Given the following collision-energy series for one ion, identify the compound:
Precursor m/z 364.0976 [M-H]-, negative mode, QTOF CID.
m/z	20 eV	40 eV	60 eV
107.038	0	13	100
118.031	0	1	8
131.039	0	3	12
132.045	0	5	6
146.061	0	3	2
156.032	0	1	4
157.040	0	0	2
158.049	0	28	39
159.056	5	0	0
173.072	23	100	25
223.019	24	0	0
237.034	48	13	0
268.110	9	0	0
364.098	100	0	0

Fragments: 237.034 C10H9N2O3S-; 223.019 C9H7N2O3S-; 173.072 C10H9N2O-
Formula: C16H19N3O5S
Smiles: COc1ccccc1-n1cc(S(=O)(=O)N2CCCCC2C(=O)O)cn1
Name: 1-{[1-(2-methoxyphenyl)-1H-pyrazol-4-yl]sulfonyl}piperidine-2-carboxylic acid
